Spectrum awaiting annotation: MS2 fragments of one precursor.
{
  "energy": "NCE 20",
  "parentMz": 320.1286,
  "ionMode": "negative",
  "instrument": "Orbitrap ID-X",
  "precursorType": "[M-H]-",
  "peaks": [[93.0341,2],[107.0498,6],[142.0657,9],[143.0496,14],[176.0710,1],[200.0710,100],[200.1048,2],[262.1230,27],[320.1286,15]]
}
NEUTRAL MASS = 321.1365
FORMULA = C20H19NO3
RDBE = 12
SMILES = O=C(COc1ccc2ccccc2c1)NCCc1cccc(O)c1
